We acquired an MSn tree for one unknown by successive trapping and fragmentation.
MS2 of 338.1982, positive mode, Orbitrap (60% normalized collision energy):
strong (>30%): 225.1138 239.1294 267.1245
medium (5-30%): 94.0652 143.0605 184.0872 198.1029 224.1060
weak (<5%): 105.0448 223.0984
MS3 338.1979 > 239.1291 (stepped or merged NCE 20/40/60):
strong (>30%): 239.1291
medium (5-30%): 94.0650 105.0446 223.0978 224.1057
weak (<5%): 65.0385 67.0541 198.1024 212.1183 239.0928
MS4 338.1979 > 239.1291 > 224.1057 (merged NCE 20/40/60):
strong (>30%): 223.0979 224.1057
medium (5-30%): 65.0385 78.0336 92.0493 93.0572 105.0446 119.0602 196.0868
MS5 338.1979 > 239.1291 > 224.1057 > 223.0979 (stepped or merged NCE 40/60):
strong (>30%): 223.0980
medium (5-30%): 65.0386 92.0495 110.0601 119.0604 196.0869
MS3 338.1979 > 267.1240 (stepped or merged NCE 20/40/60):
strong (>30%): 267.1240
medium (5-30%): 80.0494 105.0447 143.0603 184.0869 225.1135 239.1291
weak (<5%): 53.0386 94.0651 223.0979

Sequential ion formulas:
C19H24N5O+ -(C5H9NO)-> C14H15N4+ -(CH3)-> C13H12N4+ -(H)-> C13H11N4+
C19H24N5O+ -(C4H9N)-> C15H15N4O+
Identify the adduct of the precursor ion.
[M+H]+
Elemental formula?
C19H23N5O
Resolved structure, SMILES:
Cc1nc(-c2cccnc2)nc2c1CCC(=O)N2CCN1CCCC1
Name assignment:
4-METHYL-2-(PYRIDIN-3-YL)-8-[2-(PYRROLIDIN-1-YL)ETHYL]-5H,6H,7H,8H-PYRIDO[2,3-D]PYRIMIDIN-7-ONE
